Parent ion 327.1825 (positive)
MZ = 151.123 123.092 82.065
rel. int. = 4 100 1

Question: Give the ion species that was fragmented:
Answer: [M+H]+
Question: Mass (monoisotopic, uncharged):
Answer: 326.1743
Question: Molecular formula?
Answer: C18H22N4O2
Question: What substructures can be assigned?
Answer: methoxy, benzene ring, pyrazole
Question: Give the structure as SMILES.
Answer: COc1ccc(-c2noc(C(C)Cc3c(C)nn(C)c3C)n2)cc1
Question: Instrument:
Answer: Bruker timsTOF Pro 2
Question: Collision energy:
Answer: 40 eV
Question: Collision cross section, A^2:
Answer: 181.2
